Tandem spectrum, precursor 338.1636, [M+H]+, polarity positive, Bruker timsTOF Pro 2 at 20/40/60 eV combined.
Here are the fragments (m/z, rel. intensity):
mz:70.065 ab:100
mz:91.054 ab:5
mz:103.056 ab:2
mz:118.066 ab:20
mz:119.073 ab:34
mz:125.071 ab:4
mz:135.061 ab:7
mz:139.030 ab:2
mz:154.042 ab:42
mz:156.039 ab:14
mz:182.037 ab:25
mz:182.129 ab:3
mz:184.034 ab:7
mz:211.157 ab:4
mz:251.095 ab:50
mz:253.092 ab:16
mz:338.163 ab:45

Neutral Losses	C4H9NO (morpholine) to 251.095
Formula	C17H24ClN3O2
Smiles	O=C(NCC(c1cccc(Cl)c1)N1CCOCC1)C1CCCN1
